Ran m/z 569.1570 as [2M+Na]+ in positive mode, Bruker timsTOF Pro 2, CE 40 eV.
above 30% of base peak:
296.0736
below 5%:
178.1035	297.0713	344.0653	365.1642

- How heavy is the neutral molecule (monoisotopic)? 273.0835
- MolecularFormula: C12H16FNO3S
